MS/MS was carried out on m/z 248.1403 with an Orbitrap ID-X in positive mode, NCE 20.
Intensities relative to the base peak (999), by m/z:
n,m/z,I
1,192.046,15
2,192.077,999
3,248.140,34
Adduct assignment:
[M+H]+
Give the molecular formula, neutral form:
C13H17N3O2
What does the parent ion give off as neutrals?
C4H8 (butene) to 192.077
Compound:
1-tert-butyl-3,6-dimethyl-1H-pyrazolo[3,4-b]pyridine-4-carboxylic acid
Report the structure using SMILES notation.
Cc1cc(C(=O)O)c2c(C)nn(C(C)(C)C)c2n1
